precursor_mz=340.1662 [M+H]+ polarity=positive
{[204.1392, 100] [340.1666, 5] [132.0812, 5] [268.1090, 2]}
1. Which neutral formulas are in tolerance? C19H21N3O3 (+1.9 ppm), C11H22F5N3O3 (+2.3 ppm), C17H26NO4P (-3.0 ppm), C13H22N7O2P (+4.9 ppm); 44 CHNOPSFCl formulas within 10 ppm
2. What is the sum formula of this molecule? C19H21N3O3
3. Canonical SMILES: CC1(C)COC(c2ccccc2)CN1Cc1nnc(-c2ccco2)o1
4. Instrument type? Bruker timsTOF Pro 2
5. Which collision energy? 20 eV
6. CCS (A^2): 186.1
